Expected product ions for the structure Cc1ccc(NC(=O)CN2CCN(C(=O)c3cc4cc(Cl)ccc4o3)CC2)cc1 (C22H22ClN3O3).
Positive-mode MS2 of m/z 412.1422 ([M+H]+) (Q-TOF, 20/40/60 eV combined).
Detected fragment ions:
{97.076, 3} | {98.084, 8} | {99.092, 19}
{123.000, 12} | {165.011, 4} | {178.990, 100}
{222.032, 40} | {248.048, 19} | {277.074, 75}
{412.143, 50}
CCS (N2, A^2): 211.0
